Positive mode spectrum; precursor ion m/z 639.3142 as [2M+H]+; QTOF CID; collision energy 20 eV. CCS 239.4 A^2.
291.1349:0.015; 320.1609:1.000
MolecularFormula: C16H21N3O4
